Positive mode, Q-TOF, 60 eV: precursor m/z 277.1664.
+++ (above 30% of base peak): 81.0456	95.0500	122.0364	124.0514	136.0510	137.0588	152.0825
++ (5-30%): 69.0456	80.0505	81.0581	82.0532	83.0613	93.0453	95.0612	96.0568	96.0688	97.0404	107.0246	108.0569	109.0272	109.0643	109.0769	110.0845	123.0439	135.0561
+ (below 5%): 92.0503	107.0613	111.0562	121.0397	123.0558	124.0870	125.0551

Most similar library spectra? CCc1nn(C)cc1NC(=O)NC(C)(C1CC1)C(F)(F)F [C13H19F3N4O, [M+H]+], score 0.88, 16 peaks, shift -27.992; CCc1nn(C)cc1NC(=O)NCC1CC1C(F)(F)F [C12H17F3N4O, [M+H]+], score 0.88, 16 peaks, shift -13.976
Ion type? [M+H]+
Which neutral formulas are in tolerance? C14H20N4O2 (+1.8 ppm), C14H28OS2 (+3.5 ppm), C12H25N2O3P (-4.2 ppm), C9H20F4N4O (+6.5 ppm), C13H24O6 (+6.6 ppm); 8 CHNOPSFCl formulas within 10 ppm
What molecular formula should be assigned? C14H20N4O2
Give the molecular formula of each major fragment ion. 152.0825 C7H10N3O+, 137.0588 C8H9O2+, 136.0510 C6H6N3O+, 124.0514 C5H6N3O+, 122.0364 C5H4N3O+, 96.0568 C4H6N3+, 95.0500 C6H7O+, 81.0456 C4H5N2+
Detected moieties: urea, furan, pyrazole
Deduced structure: CCc1nn(C)cc1NC(=O)N(C)C(C)c1ccco1
Which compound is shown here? 3-(3-ethyl-1-methyl-1H-pyrazol-4-yl)-1-[1-(furan-2-yl)ethyl]-1-methylurea
